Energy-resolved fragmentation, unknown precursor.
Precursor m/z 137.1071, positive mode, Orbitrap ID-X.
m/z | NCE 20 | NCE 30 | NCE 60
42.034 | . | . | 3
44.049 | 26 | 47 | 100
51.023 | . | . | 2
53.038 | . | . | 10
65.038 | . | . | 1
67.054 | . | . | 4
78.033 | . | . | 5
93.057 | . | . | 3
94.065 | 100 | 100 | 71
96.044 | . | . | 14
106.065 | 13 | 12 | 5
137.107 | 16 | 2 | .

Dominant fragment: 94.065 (C6H8N+) at low energy, 44.049 (C2H6N+) at high energy.
1. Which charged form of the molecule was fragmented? [M+H]+
2. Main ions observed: 106.065 C7H8N+; 94.065 C6H8N+; 44.049 C2H6N+
3. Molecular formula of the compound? C8H12N2
4. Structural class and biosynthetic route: Alkaloids > Nicotinic acid alkaloids > Pyridine alkaloids
5. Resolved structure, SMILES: CNCCc1ccccn1
6. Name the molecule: betahistine
7. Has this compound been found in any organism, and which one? Caenorhabditis elegans
